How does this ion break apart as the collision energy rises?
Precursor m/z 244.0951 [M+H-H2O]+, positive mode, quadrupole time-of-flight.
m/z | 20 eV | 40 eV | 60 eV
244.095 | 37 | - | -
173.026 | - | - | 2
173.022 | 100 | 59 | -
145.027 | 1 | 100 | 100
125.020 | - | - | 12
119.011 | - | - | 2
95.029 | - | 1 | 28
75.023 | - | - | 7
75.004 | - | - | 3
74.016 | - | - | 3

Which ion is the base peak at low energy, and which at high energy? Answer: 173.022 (C8H4F3O+) and 145.027 (C7H4F3+), respectively.
- Suggest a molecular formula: C12H14F3NO2
- Suggested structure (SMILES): CC(C)(O)CNC(=O)c1ccc(C(F)(F)F)cc1
- Assigned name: N-(2-hydroxy-2-methylpropyl)-4-(trifluoromethyl)benzamide
